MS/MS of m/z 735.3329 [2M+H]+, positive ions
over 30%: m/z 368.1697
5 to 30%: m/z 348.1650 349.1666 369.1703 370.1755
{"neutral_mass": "367.1620", "formula": "C17H20F3N5O", "fragments": "368.1697 C17H21F3N5O+", "instrument": "Bruker timsTOF Pro 2", "collision_energy": "40 eV", "ccs": "244.1"}
